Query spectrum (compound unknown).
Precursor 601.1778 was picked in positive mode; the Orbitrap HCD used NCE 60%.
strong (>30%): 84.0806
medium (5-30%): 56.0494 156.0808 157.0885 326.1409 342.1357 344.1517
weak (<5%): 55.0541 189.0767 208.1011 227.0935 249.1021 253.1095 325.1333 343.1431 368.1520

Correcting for [M+H]+, the parent compound comes out at 601.1778 - 1.0073 = 600.1705 Da.
At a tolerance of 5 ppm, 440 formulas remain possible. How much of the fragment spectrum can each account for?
C37H29FN2OS2 0.0 ppm, 100%
C23H24F4N8O7 +0.2 ppm, 100%
C33H26F2N2O7 -0.5 ppm, 100%
C31H29ClN6O3S -0.9 ppm, 100%
Peak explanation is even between C31H29ClN6O3S and C23H24F4N8O7. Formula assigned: C31H29ClN6O3S (-0.9 ppm, RDBE 20).
Interpreting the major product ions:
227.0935 C12H11N4O+, loss of C19H19ClN2O2S
157.0885 C11H11N+, loss of C20H19ClN5O3S
156.0808 C11H10N+, loss of C20H20ClN5O3S
84.0806 C5H10N+, loss of C26H20ClN5O3S; tetrahydropyridinium (piperidine type)
56.0494 C3H6N+, loss of C28H24ClN5O3S
55.0541 C4H7+, loss of C27H23ClN6O3S
Cleavage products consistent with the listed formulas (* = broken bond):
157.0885 *Nc1cccc2c(*)c(C)ccc12
156.0808 *Nc1cccc2c(*)c(C)ccc12
84.0806 *C1CCCNC1
How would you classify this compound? Organoheterocyclic compounds > Diazines > Pyrimidines and pyrimidine derivatives
Here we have Kira8, C31H29ClN6O3S, whose SMILES is c1(Oc2c(C)ccc3c(NS(=O)(=O)c4ccccc4Cl)cccc23)ncccc1-c1ccnc(NC2CCCNC2)n1.
